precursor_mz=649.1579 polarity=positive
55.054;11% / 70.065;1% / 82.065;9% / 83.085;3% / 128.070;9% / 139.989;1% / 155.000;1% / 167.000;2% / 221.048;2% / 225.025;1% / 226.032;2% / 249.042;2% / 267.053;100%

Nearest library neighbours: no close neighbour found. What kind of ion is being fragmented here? [M+H]+. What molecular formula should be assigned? C29H34Cl2N6O3S2. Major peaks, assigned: 267.053 C12H12ClN2O3+; 128.070 C6H10NO2+; 82.065 C5H8N+; 55.054 C4H7+. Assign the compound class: Piperazines. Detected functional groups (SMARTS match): carboxylic acid; amide; tertiary amine; pyridine; piperidine; piperazine; thiophene. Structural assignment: O=C(Nc1nc(-c2cc(Cl)cs2)c(N2CCN(C3CCCCC3)CC2)s1)c1cnc(N2CCC(C(=O)O)CC2)c(Cl)c1. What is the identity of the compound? Avatrombopag. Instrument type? Orbitrap ID-X. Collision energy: NCE 60.
